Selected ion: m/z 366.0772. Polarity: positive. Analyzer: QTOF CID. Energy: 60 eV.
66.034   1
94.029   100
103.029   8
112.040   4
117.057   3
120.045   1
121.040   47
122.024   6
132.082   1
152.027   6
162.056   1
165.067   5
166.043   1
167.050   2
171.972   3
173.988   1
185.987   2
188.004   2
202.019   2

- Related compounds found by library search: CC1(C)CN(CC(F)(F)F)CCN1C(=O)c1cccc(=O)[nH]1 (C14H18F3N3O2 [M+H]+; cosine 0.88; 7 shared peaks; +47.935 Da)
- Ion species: [M+H]+
- Candidate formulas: C17H17Cl2N3O2 (+0.4 ppm), C24H12FNS (+6.8 ppm), C11H14F6N3O2P (-7.8 ppm), C13H12F5N5S (-9.4 ppm); 129 CHNOPSFCl formulas within 10 ppm
- Formula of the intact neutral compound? C17H17Cl2N3O2
- Major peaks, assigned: 121.040 C6H5N2O+; 103.029 C6H3N2+; 94.029 C5H4NO+
- Substructures: amide; aniline nitrogen; benzene ring; pyridine; piperazine; aryl chloride
- Elucidated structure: CC1CN(c2cc(Cl)ccc2Cl)CCN1C(=O)c1cccc(=O)[nH]1
